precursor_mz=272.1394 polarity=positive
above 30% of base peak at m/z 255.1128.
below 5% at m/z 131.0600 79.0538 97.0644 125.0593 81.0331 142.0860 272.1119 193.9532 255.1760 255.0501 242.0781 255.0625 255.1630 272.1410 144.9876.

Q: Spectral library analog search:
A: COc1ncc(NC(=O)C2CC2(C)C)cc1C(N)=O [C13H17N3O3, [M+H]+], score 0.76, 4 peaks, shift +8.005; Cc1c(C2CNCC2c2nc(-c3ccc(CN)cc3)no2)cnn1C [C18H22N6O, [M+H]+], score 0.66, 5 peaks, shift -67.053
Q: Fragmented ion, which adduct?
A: [M+H]+
Q: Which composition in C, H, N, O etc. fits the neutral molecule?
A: C15H17N3O2
Q: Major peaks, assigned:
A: 255.1128 C15H15N2O2+; 131.0600 C8H7N2+
Q: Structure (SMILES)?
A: NCc1ccc(-c2noc(C3CC4CCC3O4)n2)cc1
Q: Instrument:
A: Orbitrap ID-X
Q: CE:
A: 20% (normalized)
